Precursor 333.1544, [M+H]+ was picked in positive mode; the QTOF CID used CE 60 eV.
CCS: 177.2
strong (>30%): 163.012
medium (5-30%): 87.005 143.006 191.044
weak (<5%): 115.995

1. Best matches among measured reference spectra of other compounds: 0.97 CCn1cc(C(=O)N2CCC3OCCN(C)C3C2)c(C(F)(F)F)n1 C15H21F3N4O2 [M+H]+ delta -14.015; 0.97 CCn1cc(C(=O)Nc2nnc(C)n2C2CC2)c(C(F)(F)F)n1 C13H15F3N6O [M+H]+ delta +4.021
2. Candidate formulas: C10H25ClN4O6 (+2.6 ppm), C14H19F3N4O2 (+3.4 ppm), C12H16N10O2 (+4.1 ppm), C14H27F3OS2 (+4.8 ppm); 48 CHNOPSFCl formulas within 10 ppm
3. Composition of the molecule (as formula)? C14H19F3N4O2
4. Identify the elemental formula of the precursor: C14H20F3N4O2+
5. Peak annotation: 191.044 C7H6F3N2O+; 163.012 C5H2F3N2O+
6. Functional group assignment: amide, tertiary amine, morpholine, pyrrolidine, pyrazole, trifluoromethyl
7. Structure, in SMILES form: CCn1cc(C(=O)N2CC3OCCN(C)C3C2)c(C(F)(F)F)n1
8. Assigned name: 4-[(4aS,7aR)-4-methyl-octahydropyrrolo[3,4-b][1,4]oxazine-6-carbonyl]-1-ethyl-3-(trifluoromethyl)-1H-pyrazole
